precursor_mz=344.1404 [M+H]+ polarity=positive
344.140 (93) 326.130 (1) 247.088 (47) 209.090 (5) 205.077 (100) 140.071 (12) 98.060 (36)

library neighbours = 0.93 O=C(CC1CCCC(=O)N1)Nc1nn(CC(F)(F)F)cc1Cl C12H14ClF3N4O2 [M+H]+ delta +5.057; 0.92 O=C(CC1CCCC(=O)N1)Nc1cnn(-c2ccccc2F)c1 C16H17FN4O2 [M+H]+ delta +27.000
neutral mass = 343.1332
formula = C18H18FN3O3
fragments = 247.088 C13H12FN2O2+, 205.077 C11H10FN2O+, 98.060 C5H8NO+
smiles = O=C(CC1CCCC(=O)N1)Nc1ccc(Oc2ccccc2F)nc1
instrument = Orbitrap ID-X
collision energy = NCE 20
